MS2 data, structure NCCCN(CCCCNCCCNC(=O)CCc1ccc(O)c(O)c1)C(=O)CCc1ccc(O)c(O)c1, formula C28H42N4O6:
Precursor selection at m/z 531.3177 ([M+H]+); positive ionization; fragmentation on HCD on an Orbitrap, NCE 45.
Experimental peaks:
mz,intensity,formula
222.112,999,C12H16NO3+
293.186,287,C16H25N2O3+
165.054,68,C9H9O3+
112.112,46,C7H14N+
129.138,35,C7H17N2+
123.044,32,C7H7O2+
